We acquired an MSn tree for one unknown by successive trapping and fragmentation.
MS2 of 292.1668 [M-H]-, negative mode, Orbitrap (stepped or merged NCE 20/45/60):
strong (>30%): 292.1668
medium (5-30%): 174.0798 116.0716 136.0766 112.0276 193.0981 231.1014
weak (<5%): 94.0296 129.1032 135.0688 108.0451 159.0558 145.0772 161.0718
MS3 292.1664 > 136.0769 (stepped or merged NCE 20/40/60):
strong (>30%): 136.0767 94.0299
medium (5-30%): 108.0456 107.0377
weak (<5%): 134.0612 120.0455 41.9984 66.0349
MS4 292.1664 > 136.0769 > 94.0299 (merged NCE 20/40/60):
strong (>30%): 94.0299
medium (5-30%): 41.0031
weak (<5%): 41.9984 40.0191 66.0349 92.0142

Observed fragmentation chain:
C15H22N3O3- -(C7H12N2O2)-> C8H10NO- -(C3H6)-> C5H4NO-
Question: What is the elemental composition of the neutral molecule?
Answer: C15H23N3O3
Question: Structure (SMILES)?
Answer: CNC(=O)C(NC(=O)c1ccc(C(C)C)[nH]c1=O)C(C)C
